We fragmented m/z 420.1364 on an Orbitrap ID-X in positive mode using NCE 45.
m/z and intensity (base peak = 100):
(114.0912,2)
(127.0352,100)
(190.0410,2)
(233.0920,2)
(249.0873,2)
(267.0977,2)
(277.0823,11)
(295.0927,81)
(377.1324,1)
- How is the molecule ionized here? [M+H]+
- Which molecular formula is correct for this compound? C20H19F2N3O5
- Output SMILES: CC1CCOC2Cn3cc(C(=O)NCc4ccc(F)cc4F)c(=O)c(O)c3C(=O)N12
- Name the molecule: Dolutegravir
